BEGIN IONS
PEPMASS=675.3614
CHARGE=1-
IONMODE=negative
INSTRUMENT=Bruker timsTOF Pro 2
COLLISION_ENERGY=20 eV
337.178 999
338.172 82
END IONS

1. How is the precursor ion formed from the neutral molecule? [2M-H]-
2. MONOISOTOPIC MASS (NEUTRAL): 338.1855
3. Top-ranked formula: C18H22N6O
4. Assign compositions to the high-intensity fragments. 337.178 C18H21N6O-
